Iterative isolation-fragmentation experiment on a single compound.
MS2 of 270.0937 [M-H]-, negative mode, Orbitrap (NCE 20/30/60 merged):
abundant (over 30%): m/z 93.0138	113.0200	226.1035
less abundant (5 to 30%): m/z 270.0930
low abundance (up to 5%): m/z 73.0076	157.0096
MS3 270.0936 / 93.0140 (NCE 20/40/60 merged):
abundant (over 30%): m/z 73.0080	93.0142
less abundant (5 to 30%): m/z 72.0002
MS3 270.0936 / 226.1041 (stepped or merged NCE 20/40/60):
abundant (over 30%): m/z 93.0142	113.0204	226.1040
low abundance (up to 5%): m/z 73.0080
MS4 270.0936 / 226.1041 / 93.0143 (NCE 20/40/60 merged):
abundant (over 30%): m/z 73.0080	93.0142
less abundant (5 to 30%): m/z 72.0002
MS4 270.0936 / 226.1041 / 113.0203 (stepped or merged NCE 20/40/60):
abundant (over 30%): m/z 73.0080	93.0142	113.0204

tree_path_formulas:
C13H14F2NO3-, minus C7H12FNO3 gives C6H2F-
C13H14F2NO3-, minus CO2 gives C12H14F2NO-, minus C6H12FNO gives C6H2F-
C13H14F2NO3-, minus CO2 gives C12H14F2NO-, minus C6H11NO gives C6H3F2-
formula: C13H15F2NO3
smiles: CC(C)CC(NC(=O)c1ccc(F)c(F)c1)C(=O)O
name: 2-[(3,4-DIFLUOROPHENYL)FORMAMIDO]-4-METHYLPENTANOIC ACID
